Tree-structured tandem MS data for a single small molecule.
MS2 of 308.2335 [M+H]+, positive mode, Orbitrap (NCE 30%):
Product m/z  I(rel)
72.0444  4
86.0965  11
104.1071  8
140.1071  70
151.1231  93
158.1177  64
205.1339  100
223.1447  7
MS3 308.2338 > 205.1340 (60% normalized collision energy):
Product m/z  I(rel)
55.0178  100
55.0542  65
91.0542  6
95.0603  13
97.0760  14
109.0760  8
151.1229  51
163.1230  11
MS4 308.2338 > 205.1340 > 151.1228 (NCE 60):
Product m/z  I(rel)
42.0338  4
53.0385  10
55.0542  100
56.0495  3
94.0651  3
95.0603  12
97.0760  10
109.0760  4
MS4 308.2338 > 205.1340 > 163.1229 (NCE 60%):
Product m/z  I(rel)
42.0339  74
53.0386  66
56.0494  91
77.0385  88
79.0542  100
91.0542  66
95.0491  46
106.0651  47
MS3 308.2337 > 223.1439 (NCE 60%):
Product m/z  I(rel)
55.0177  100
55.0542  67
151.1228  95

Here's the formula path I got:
C17H30N3O2+ -(C5H13NO)-> C12H17N2O+ -(C3H2O)-> C9H15N2+
C17H30N3O2+ -(C5H13NO)-> C12H17N2O+ -(C2H2O)-> C10H15N2+
C17H30N3O2+ -(C5H11N)-> C12H19N2O2+
{"formula": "C17H29N3O2", "smiles": "C=C(C)Cc1c(C)nn(CCC(=O)NC(CO)C(C)C)c1C"}
